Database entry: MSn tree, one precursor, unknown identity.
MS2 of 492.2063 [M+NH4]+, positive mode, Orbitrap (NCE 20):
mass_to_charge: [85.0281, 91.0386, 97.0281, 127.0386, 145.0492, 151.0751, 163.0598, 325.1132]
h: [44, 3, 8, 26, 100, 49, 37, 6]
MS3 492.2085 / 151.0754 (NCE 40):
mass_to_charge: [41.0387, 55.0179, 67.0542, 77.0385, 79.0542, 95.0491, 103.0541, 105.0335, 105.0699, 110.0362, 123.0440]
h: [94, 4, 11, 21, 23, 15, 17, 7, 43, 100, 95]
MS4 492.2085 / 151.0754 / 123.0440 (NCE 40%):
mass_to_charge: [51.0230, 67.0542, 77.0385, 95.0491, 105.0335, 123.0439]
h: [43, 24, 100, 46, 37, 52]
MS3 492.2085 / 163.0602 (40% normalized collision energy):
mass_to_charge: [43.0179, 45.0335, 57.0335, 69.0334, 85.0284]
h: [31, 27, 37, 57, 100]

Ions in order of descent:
C21H34NO12+, minus C12H23NO10 gives C9H11O2+, minus C2H4 gives C7H7O2+
C21H34NO12+, minus C15H23NO7 gives C6H11O5+
Q: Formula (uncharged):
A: C21H30O12
Q: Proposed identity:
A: beta-D-Glucopyranoside, 2-hydroxy-4-(2-propen-1-yl)phenyl 6-O-beta-D-glucopyranosyl-
Q: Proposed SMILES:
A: C=CCc1ccc(OC2OC(COC3OC(CO)C(O)C(O)C3O)C(O)C(O)C2O)c(O)c1
